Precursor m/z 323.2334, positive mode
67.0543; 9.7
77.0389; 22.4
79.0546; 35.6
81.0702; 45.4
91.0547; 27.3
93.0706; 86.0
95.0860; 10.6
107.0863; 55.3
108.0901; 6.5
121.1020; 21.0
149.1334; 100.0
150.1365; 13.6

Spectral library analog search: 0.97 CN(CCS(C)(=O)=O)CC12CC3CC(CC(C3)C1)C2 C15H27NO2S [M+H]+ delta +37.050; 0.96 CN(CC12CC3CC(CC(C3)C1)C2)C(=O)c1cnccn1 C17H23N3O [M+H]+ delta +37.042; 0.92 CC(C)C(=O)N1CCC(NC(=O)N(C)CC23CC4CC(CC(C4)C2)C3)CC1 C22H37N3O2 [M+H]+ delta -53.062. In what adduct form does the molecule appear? [M+H]+. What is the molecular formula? C18H30N2O3. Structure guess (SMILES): CN(CC12CC3CC(CC(C3)C1)C2)C(=O)NCC1COCCO1. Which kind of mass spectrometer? Bruker timsTOF Pro 2. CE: 60 eV. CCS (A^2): 181.1.
